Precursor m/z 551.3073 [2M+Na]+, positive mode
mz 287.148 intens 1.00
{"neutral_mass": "264.1586", "formula": "C13H20N4O2", "fragments": "287.148 C13H20N4NaO2+", "instrument": "Bruker timsTOF Pro 2", "collision_energy": "stepped 20/40/60 eV", "ccs": "239.0"}
